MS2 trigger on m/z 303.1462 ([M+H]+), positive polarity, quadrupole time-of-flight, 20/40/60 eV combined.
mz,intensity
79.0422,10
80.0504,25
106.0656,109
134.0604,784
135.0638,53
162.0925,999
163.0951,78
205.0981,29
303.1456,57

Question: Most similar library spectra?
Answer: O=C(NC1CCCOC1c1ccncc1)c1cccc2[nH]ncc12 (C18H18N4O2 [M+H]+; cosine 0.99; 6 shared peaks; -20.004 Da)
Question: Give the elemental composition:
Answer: C15H18N4O3
Question: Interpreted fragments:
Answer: 162.0925 C10H12NO+; 134.0604 C8H8NO+; 106.0656 C7H8N+
Question: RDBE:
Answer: 9
Question: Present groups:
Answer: urea; pyridine
Question: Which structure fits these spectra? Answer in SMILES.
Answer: Cc1conc1NC(=O)NC1CCCOC1c1ccncc1
